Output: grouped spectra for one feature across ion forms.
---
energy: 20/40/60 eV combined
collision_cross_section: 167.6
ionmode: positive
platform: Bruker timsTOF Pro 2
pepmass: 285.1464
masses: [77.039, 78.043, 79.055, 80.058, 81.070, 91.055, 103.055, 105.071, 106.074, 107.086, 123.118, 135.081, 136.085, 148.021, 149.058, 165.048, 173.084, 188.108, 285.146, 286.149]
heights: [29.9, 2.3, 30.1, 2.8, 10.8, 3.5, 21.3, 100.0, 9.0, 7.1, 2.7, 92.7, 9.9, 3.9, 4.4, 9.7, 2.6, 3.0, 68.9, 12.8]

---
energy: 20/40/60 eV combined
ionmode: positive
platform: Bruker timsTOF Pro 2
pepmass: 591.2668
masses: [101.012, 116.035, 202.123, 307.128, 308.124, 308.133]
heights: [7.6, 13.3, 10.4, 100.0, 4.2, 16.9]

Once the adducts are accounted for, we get 284.1391 from 285.1464 as [M+H]+, 284.1388 from 591.2668 as [2M+Na]+.
formula	C14H16N6O
fragments	from the [2M+Na]+ precursor, 307.128 C14H16N6NaO+
name	N-[(2-methoxy-5-methylphenyl)methyl]-N-methyl-[1,2,3,4]tetrazolo[1,5-b]pyridazin-6-amine
smiles	COc1ccc(C)cc1CN(C)c1ccc2nnnn2n1
